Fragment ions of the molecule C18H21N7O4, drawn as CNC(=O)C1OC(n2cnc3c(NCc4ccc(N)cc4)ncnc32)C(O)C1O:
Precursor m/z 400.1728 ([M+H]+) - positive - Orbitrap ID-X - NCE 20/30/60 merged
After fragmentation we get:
strong (>30%): 106.065 136.062
medium (5-30%): 85.028 241.120 264.073 295.116 400.174
weak (<5%): 148.062 160.061 236.079
